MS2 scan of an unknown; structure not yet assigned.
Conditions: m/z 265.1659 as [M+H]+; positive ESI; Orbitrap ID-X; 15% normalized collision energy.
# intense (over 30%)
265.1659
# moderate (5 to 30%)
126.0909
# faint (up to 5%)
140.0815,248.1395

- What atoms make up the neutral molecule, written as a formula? C13H20N4O2
- Resolved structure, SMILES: CCOc1ccnc(NC2CCC(C(N)=O)CC2)n1
